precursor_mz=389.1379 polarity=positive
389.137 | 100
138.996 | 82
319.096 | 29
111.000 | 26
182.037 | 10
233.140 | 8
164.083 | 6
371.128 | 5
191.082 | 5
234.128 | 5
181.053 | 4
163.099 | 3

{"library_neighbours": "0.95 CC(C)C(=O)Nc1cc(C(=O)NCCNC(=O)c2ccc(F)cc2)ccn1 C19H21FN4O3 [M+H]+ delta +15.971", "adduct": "[M+H]+", "neutral_mass": "388.1302", "candidate_formulas": "C22H22F2O2S (-0.6 ppm), C19H21ClN4O3 (+1.0 ppm), C14H27ClFN2O5P (-6.2 ppm); 138 CHNOPSFCl formulas within 10 ppm", "formula": "C19H21ClN4O3", "smiles": "C(=O)(Nc1cc(C(=O)NCCNC(=O)c2ccc(Cl)cc2)ccn1)C(C)C", "instrument": "Bruker timsTOF Pro 2", "collision_energy": "20/40/60 eV combined", "ccs": "200.9"}
